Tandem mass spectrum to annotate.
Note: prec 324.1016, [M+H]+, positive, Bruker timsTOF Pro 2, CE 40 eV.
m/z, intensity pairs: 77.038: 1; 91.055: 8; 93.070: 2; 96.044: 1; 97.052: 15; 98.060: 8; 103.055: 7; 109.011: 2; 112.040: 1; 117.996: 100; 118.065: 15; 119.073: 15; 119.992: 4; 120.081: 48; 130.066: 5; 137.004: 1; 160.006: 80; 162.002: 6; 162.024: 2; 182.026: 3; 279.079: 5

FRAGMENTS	160.006 C5H6NO3S+; 120.081 C8H10N+; 119.073 C8H9N+; 118.065 C8H8N+; 117.996 C3H4NO2S+
DIAGNOSTIC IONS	120.081 = phenylalanine immonium, 91.055 = benzyl/tropylium
FORMULA	C14H17N3O4S
RDBE	8
SMILES	Cc1noc(C)c1S(=O)(=O)NC(Cc1ccccc1)C(N)=O
NAME	2-(3,5-dimethyl-1,2-oxazole-4-sulfonamido)-3-phenylpropanamide
